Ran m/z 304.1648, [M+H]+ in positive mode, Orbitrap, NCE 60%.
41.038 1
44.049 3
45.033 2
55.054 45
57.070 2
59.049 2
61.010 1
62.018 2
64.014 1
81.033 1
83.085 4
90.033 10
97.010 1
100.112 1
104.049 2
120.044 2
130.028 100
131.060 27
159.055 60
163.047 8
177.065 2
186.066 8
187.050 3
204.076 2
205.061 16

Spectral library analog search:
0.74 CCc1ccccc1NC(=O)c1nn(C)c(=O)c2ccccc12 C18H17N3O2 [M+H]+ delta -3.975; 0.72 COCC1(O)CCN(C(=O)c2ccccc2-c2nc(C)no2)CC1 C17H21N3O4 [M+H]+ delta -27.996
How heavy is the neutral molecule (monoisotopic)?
303.1583
Which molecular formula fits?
C16H21N3O3
Top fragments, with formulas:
186.066 C10H8N3O+; 159.055 C9H7N2O+; 131.060 C8H7N2+; 130.028 C8H4NO+; 83.085 C6H11+; 55.054 C4H7+
What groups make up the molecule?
amide; alcohol; benzene ring
Structure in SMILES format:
CCC(C)C(CO)NC(=O)c1nn(C)c(=O)c2ccccc12
